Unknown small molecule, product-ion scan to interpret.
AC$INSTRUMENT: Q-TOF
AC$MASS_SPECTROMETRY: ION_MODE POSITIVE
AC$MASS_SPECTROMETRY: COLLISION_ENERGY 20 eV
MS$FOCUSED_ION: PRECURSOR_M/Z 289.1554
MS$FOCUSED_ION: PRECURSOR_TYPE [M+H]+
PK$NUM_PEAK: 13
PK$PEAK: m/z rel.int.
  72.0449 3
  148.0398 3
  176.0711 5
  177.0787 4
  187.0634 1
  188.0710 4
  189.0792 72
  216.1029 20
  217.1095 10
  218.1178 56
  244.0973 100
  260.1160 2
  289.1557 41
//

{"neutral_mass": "288.1474", "precursor_ion": "C16H21N2O3+", "fragments": "244.0973 C14H14NO3+, 218.1178 C13H16NO2+, 217.1095 C13H15NO2+, 216.1029 C13H14NO2+, 189.0792 C11H11NO2+", "neutral_losses": "C2H7N (dimethylamine or ethylamine) to 244.0973", "formula": "C16H20N2O3", "rdbe": "8", "groups": "amide, benzene ring, indole", "smiles": "CCNC(=O)c1cc2c(OCC)cc3c(c2[nH]1)OC(C)C3"}
